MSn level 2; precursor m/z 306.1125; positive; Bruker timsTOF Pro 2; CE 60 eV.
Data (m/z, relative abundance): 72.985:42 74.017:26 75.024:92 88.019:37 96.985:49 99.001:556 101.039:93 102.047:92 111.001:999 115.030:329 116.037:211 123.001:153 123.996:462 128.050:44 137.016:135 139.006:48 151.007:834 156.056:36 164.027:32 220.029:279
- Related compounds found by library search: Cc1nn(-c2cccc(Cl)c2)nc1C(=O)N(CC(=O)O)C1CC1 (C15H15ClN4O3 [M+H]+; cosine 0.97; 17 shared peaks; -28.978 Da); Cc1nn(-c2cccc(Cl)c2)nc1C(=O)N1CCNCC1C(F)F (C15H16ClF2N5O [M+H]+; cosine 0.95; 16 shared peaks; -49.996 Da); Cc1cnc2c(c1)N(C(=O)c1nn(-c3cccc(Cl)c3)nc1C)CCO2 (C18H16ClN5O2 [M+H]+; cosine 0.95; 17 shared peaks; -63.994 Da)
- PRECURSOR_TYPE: [M+H]+
- Which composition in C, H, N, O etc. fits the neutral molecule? C14H16ClN5O
- MS2 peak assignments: 220.029 C10H7ClN3O+, 156.056 C9H6N3+, 111.001 C6H4Cl+, 75.024 C6H3+
- Groups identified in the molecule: amide, primary amine, benzene ring, pyrrolidine, aryl chloride
- Structure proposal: Cc1nn(-c2cccc(Cl)c2)nc1C(=O)N1CCC(N)C1
- What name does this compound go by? (3S)-1-[2-(3-chlorophenyl)-5-methyl-2H-1,2,3-triazole-4-carbonyl]pyrrolidin-3-amine
